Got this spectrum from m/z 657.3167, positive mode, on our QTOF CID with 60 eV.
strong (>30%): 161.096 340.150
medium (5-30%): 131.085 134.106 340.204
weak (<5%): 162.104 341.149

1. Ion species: [2M+Na]+
2. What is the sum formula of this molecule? C18H23NO4
3. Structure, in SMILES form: Cc1ccccc1C1CCCN1C(=O)C1=CC(O)C(O)C(O)C1
